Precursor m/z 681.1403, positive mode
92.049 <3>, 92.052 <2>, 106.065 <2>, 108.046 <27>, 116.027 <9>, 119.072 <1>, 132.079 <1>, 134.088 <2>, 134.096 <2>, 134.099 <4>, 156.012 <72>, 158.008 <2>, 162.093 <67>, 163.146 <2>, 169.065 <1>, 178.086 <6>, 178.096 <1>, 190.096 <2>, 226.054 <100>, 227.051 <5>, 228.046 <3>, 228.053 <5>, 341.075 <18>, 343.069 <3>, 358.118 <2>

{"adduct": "[2M+H]+", "formula": "C13H16N4O3S2", "name": "2-methyl-N-{4-[(5-methyl-1,3,4-thiadiazol-2-yl)sulfamoyl]phenyl}propanamide", "smiles": "Cc1nnc(NS(=O)(=O)c2ccc(NC(=O)C(C)C)cc2)s1", "instrument": "Bruker timsTOF Pro 2", "collision_energy": "60 eV", "ccs": "252.4"}
